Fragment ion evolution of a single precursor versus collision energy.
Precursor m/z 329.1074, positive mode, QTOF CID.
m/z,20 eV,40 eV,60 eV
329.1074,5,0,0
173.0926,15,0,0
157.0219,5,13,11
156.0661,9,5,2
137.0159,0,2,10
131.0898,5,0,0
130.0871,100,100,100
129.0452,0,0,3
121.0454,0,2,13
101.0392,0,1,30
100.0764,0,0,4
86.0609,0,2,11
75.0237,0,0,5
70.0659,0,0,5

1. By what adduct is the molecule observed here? [M+H]+
2. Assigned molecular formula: C15H18ClFN2O3
3. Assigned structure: CC(NC(=O)N1CC2COCC(C1)O2)c1ccc(F)cc1Cl
4. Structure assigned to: N-[(1S)-1-(2-chloro-4-fluorophenyl)ethyl]-3,9-dioxa-7-azabicyclo[3.3.1]nonane-7-carboxamide
